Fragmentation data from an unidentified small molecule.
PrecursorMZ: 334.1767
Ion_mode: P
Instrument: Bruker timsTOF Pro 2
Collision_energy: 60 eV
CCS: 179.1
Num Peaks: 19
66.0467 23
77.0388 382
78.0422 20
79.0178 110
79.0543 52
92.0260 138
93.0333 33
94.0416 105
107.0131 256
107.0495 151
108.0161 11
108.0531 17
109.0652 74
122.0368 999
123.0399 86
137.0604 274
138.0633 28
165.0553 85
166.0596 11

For [M+H]+ the neutral molecule weighs 334.1767 - 1.0073 = 333.1694.
Formula: C17H23N3O4, +1.7 ppm, RDBE 8 (one of 32 candidates at 10 ppm).
Interpreting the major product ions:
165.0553 C9H9O3+, loss of C8H15N3O
137.0604 C8H9O2+, loss of C9H15N3O2
107.0495 C7H7O+, loss of C10H17N3O3
79.0178 C5H3O+, loss of C12H21N3O3
77.0388 C6H5+, loss of C11H19N3O4; phenyl
Final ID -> O(C)c1cc(OC)cc(C(=O)N2CCCC(N3CCNC3=O)C2)c1 | C17H23N3O4
